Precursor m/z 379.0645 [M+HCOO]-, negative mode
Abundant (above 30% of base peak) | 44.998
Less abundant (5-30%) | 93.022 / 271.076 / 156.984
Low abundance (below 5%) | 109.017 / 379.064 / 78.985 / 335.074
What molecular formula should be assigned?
C12H18N2O5S2
Structure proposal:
O=S(=O)(c1ccc(S(C)(=O)=O)nc1)N1CCCC(O)CC1
Which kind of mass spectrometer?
Orbitrap ID-X, MSn scans merged into one pseudo-MS2
CE:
merged NCE 15/20/40/60
